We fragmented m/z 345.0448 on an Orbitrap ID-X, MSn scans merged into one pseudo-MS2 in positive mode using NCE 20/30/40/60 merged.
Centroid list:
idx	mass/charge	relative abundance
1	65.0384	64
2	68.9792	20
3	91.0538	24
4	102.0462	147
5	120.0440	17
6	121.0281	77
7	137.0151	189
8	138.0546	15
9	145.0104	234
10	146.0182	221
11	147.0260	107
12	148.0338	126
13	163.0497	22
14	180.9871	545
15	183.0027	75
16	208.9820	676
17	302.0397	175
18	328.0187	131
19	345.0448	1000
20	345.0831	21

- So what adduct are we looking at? [M+H]+
- Composition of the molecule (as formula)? C17H13ClN2O2S
- Identify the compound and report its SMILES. Cc1ccc2c(Cl)c(C(=O)Nc3ccc(C(N)=O)cc3)sc2c1
